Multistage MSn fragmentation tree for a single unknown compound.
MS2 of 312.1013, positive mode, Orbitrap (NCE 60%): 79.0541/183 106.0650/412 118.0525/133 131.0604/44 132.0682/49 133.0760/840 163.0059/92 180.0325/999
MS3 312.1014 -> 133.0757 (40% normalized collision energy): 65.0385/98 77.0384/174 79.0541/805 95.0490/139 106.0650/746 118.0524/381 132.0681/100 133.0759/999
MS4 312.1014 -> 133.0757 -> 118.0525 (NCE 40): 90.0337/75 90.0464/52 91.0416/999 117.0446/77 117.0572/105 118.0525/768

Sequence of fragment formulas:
C16H15ClN5+ -(C8H6ClN3)-> C8H9N2+ -(CH3)-> C7H6N2+
Which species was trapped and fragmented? [M+H]+. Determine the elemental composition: C16H14ClN5. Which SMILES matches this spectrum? Clc1ccc2ncnc(N3C4CCC3c3cn[nH]c3C4)c2c1.
